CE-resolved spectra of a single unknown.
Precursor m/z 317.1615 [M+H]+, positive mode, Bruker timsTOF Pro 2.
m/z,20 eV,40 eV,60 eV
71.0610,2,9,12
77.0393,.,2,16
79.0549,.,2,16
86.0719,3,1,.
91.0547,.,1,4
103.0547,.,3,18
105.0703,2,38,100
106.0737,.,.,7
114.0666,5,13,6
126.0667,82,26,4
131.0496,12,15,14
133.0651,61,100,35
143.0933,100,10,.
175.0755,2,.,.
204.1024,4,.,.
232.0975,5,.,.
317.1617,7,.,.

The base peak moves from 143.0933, C5H11N4O+, at the lowest energy to 105.0703, C8H9+, at the highest.
Question: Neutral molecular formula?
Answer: C16H20N4O3
Question: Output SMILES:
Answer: CN(C)c1noc(CNC(=O)CC2CCOc3ccccc32)n1
